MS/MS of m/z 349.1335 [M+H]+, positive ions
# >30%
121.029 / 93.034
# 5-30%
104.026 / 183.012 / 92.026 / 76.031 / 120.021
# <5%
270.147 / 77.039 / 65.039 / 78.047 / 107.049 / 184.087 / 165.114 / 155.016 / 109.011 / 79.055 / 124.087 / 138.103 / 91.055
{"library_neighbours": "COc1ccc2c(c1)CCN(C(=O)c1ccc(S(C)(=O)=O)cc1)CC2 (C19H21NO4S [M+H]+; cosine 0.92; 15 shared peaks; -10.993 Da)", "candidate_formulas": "C11H24O12 (-1.6 ppm), C18H21ClF4 (-1.6 ppm), C16H20N4O3S (+1.8 ppm), C12H26ClFN2O4S (-6.8 ppm), C8H19ClF2N8O3 (+7.3 ppm); 88 CHNOPSFCl formulas within 10 ppm", "formula": "C16H20N4O3S", "precursor_ion": "C16H21N4O3S+", "diagnostic_ions": "77.039 = phenyl", "groups": "amide; sulfone; benzene ring", "smiles": "CC(C)c1nnc2n1CCN(C(=O)c1ccc(S(C)(=O)=O)cc1)C2", "instrument": "Bruker timsTOF Pro 2", "collision_energy": "60 eV", "ccs": "191.9"}
